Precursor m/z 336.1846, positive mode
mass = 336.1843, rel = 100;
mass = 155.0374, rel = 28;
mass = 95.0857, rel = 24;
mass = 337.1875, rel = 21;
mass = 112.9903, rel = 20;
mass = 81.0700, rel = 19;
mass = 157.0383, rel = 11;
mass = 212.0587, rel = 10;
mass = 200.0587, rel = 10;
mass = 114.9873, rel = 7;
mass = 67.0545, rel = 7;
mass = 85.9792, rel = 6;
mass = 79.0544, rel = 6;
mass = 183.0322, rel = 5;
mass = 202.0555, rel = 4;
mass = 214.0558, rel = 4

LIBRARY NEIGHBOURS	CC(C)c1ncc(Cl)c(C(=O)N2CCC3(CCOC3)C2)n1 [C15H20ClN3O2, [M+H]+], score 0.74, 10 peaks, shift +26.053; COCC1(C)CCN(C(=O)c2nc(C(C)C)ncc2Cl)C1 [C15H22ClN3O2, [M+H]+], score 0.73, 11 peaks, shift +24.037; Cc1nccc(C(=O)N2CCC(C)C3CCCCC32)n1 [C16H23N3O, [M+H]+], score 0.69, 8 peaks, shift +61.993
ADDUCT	[M+H]+
CANDIDATE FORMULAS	C15H27ClFN3O2 (-0.8 ppm), C18H26ClN3O (+2.6 ppm), C16H30FNOS2 (+6.1 ppm), C11H22F5N5O (+8.6 ppm); 28 CHNOPSFCl formulas within 10 ppm
FORMULA	C18H26ClN3O
FRAGMENTS	155.0374 C7H8ClN2+; 112.9903 C4H2ClN2+; 95.0857 C7H11+
RDBE	7
SMILES	CC(C)c1ncc(Cl)c(C(=O)N2CCCCC3CCCCC32)n1
INSTRUMENT	Bruker timsTOF Pro 2
COLLISION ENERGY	stepped 20/40/60 eV
CCS	178.4
